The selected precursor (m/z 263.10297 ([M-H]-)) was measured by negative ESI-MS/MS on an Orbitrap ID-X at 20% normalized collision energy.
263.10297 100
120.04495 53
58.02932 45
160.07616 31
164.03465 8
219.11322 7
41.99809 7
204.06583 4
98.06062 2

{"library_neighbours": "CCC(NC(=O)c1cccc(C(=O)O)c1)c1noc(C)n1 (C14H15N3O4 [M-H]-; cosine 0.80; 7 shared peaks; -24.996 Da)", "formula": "C13H16N2O4", "smiles": "CC(C)(CC(N)=O)NC(=O)c1ccc(C(=O)O)cc1"}
